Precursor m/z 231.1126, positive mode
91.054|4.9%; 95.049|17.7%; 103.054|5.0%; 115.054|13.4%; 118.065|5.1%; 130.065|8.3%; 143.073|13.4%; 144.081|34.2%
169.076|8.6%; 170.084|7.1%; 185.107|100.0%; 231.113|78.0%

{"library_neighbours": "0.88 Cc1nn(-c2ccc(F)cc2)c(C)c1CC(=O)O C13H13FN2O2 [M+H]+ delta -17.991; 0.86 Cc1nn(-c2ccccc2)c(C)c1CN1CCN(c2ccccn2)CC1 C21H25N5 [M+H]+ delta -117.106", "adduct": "[M+H]+", "formula": "C13H14N2O2", "smiles": "Cc1nn(-c2ccccc2)c(C)c1CC(=O)O", "instrument": "Orbitrap ID-X, MSn scans merged into one pseudo-MS2", "collision_energy": "merged NCE 20/40/45/60"}
